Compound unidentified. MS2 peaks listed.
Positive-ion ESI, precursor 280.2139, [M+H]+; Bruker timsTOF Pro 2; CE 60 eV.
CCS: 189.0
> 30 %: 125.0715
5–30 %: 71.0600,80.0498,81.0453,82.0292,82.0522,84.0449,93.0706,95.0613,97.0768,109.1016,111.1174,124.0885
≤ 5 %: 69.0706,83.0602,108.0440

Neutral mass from [M+H]+: 280.2139 - 1.0073 = 279.2066 Da.
6 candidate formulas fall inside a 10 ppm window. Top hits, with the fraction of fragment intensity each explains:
C11H26FN5O2 -1.5 ppm, 10%
C14H25N5O +2.6 ppm, 100%
C12H30N3O2P -3.4 ppm, 12%
C13H29NO5 +7.3 ppm, 0%
C11H29N5OS -9.5 ppm, 7%
C14H25N5O (+2.6 ppm, RDBE 5) gives the best fit to the product ions.
Working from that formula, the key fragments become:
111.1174 C8H15+, loss of C6H11N5O
109.1016 C8H13+, loss of C6H13N5O
95.0613 C5H7N2+, loss of C9H19N3O
93.0706 C7H9+, loss of C7H17N5O
84.0449 C4H6NO+, loss of C10H20N4
82.0292 C4H4NO+, loss of C10H22N4
80.0498 C5H6N+, loss of C9H20N4O
Candidate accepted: NCCCn1cc(C(=O)NCCC2CCCCC2)nn1, C14H25N5O.
